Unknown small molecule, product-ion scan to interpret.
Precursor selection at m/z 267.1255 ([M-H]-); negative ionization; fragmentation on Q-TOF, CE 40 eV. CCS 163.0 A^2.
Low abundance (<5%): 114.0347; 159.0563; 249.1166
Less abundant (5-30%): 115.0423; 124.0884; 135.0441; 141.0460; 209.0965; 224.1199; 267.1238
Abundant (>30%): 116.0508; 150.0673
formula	C15H16N4O
smiles	CCc1[nH]nc(NC(=O)c2cccc3cc[nH]c23)c1C
name	N-(5-ethyl-4-methyl-1H-pyrazol-3-yl)-1H-indole-7-carboxamide
